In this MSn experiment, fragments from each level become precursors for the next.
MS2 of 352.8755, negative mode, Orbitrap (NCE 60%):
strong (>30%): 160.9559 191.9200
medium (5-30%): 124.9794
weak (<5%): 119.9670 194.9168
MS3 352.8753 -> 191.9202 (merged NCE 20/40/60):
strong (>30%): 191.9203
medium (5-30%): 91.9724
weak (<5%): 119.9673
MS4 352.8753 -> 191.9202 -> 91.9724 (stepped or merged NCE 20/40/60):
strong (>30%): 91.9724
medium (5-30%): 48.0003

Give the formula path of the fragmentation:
C12H5Cl4O2S- -(C6H3Cl2O)-> C6H2Cl2OS-
ADDUCT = [M-H]-
FORMULA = C12H6Cl4O2S
SMILES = Oc1c(Cl)cc(Cl)cc1Sc1cc(Cl)cc(Cl)c1O
NAME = bithionol
